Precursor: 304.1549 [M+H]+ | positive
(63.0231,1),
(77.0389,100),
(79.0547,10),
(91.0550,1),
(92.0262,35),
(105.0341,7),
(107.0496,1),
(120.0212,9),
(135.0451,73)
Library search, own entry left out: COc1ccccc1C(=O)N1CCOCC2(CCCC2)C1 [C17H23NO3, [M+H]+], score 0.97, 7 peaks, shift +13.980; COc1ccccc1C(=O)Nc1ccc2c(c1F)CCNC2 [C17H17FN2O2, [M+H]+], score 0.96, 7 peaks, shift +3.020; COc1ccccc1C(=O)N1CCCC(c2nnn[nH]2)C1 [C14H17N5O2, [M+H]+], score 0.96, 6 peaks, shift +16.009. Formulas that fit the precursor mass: C17H21NO4 (+1.9 ppm), C18H17N5 (-2.5 ppm), C15H23F2NOS (+2.6 ppm), C14H25NO4S (-9.3 ppm); 23 CHNOPSFCl formulas within 10 ppm. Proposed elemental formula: C17H21NO4. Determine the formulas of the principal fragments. 135.0451 C8H7O2+, 92.0262 C6H4O+, 77.0389 C6H5+. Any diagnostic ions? 135.0451 = methylenedioxybenzyl or methoxybenzoyl; 105.0341 = benzoyl; 77.0389 = phenyl. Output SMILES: C1CCC2C1C(C(=O)O)CCN2C(=O)c1ccccc1OC. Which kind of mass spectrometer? Bruker timsTOF Pro 2. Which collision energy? 60 eV. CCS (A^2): 168.5.
